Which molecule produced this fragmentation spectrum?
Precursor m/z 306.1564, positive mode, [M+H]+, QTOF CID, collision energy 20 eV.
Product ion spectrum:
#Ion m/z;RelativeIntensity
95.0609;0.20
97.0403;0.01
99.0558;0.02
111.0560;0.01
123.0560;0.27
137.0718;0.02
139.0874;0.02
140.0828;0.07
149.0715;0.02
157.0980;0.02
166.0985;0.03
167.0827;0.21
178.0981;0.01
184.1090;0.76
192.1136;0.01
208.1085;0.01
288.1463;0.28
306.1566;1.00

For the [M+H]+ case the neutral comes to 306.1564 - 1.0073 = 305.1491 Da.
Candidates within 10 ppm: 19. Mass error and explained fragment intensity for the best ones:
C14H19N5O3 +1.1 ppm, 100%
C11H20FN5O4 -2.7 ppm, 98%
C9H20ClN9O +3.9 ppm, 97%
With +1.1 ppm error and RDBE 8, C14H19N5O3 fits the fragments better than the alternatives.
Fragment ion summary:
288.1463 C14H18N5O2+, loss of water (H2O)
184.1090 C8H14N3O2+, loss of C6H6N2O
167.0827 C8H11N2O2+, loss of C6H9N3O
166.0985 C8H12N3O+, loss of C6H8N2O2
140.0828 C6H10N3O+, loss of C8H10N2O2
123.0560 C6H7N2O+, loss of C8H13N3O2
95.0609 C5H7N2+, loss of C9H13N3O3
Cleaved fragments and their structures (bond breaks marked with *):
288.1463 *CC(NC(=O)Cc1cc(C)[nH]n1)C(C*)Oc1cnn(C)c1
184.1090 *NC1COCC1Oc1cnn(C)c1
167.0827 *C1COCC1Oc1cnn(C)c1
166.0985 *CC(*)NC(=O)Cc1cc(C)[nH]n1
The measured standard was 2-(5-methyl-1H-pyrazol-3-yl)-N-[(3S,4S)-4-[(1-methyl-1H-pyrazol-4-yl)oxy]oxolan-3-yl]acetamide (C14H19N5O3), SMILES Cc1cc(CC(=O)NC2COCC2Oc2cnn(C)c2)n[nH]1.
